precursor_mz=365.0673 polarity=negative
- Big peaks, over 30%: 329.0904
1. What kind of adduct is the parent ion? [M+Cl]-
2. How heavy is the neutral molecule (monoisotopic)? 330.0980
3. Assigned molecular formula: C18H13F3N2O
4. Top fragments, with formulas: 329.0904 C18H12F3N2O-
5. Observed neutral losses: ClH (hydrogen chloride) to 329.0904
6. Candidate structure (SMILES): Cc1nc2ccccc2cc1C(=O)Nc1ccc(C(F)(F)F)cc1
7. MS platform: Orbitrap ID-X
8. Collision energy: NCE 15%
